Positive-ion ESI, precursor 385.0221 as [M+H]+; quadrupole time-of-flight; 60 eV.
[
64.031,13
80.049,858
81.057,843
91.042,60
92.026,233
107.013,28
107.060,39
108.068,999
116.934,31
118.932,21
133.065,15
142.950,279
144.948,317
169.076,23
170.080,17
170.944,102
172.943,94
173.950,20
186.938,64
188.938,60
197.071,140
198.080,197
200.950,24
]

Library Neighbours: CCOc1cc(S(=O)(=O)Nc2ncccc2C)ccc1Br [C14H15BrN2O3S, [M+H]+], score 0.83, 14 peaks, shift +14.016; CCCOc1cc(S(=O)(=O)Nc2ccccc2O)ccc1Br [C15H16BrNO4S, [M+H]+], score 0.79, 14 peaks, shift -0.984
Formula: C15H17BrN2O3S
Precursor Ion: C15H18BrN2O3S+
Fragments: 142.950 C5H4Br+; 108.068 C6H8N2+; 80.049 C5H6N+
Smiles: CCCOc1cc(S(=O)(=O)Nc2cccc(C)n2)ccc1Br
